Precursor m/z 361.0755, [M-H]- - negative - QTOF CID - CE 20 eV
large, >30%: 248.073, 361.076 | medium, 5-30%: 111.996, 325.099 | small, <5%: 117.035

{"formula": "C21H15ClN2O2", "rdbe": "15", "smiles": "O=C(NC(c1ccccc1)c1cc2ccccc2o1)c1ccncc1Cl", "name": "N-[(1-benzofuran-2-yl)(phenyl)methyl]-3-chloropyridine-4-carboxamide"}
